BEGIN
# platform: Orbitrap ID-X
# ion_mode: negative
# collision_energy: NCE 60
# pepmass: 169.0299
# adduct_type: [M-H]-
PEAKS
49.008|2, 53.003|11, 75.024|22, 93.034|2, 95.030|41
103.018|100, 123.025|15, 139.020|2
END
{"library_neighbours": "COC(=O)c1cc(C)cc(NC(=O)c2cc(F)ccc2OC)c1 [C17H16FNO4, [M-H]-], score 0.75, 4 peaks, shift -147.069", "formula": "C8H7FO3", "precursor_ion": "C8H6FO3-", "fragments": "123.025 C7H4FO-, 103.018 C7H3O-, 95.030 C6H4F-, 75.024 C6H3-", "neutral_losses": "CH2O2 (formic acid (or H2O + CO)) to 123.025", "groups": "carboxylic acid, alcohol, benzene ring, aryl fluoride", "smiles": "O=C(O)C(O)c1ccc(F)cc1", "name": "4-Fluoromandelic acid"}
